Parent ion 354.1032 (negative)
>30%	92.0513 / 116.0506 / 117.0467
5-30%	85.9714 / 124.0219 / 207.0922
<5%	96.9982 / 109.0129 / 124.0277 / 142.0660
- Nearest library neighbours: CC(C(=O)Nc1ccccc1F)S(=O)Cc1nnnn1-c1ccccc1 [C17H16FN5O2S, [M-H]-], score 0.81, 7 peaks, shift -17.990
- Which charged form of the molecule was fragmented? [M-H]-
- Which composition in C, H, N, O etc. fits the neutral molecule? C17H17N5O2S
- Annotated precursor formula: C17H16N5O2S-
- Exercise: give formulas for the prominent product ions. 116.0506 C8H6N-, 92.0513 C6H6N-
- What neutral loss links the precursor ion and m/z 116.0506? C9H10N4O2S
- Rings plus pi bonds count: 12
- Identify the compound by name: N-phenyl-2-[(1-phenyl-1H-1,2,3,4-tetrazol-5-yl)methanesulfinyl]propanamide
- Resolved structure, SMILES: CC(C(=O)Nc1ccccc1)S(=O)Cc1nnnn1-c1ccccc1
- MS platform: Bruker timsTOF Pro 2
- Energy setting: 60 eV
- Collision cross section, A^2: 176.5
